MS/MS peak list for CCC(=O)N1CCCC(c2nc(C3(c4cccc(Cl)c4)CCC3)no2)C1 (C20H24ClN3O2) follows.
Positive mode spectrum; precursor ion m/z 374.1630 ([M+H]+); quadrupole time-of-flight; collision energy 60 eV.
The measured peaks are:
84.0816/35 (C5H10N+)
89.0394/4 (C7H5+)
101.0394/12 (C8H5+)
102.0471/23 (C8H6+)
112.0762/17 (C6H10NO+)
115.0550/32 (C9H7+)
125.0158/64 (C7H6Cl+)
127.0550/11 (C10H7+)
128.0626/28 (C10H8+)
129.0704/76 (C10H9+)
130.0781/100 (C10H10+)
137.0159/50 (C8H6Cl+)
154.0664/8
155.0718/10
165.0470/12 (C10H10Cl+)
179.0377/6 (C9H8ClN2+)
CCS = 183.1
